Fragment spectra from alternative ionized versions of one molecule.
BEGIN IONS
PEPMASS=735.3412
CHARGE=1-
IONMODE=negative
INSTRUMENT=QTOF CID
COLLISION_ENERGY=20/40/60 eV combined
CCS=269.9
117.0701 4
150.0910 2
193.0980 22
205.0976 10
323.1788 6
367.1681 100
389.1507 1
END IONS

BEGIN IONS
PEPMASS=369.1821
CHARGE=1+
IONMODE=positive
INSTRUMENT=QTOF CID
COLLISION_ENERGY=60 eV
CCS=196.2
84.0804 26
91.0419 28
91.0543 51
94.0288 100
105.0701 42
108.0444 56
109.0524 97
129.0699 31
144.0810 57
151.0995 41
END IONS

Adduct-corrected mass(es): 368.1742 from 735.3412 as [2M-H]-; 368.1748 from 369.1821 as [M+H]+.
Question: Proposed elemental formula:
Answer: C21H24N2O4
Question: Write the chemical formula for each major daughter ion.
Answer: from the [2M-H]- precursor, 367.1681 C21H23N2O4-; 205.0976 C11H13N2O2-; 193.0980 C10H13N2O2-; 117.0701 C9H9-
Question: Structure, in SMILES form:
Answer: CC(C)Cc1cc(C(=O)N2CC(C(=O)O)C(c3ccccc3)C2)cc(O)n1
